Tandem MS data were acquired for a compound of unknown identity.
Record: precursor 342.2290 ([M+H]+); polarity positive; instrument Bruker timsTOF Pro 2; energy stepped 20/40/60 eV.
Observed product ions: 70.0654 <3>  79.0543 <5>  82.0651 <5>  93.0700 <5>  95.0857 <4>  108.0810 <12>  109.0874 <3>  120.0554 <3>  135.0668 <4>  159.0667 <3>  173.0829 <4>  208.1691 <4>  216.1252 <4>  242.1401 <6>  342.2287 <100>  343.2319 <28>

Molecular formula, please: C19H27N5O
Which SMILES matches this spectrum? c1cn2nc(NC3CCN(CC4CCC5(CCCC5)O4)C3)ccc2n1
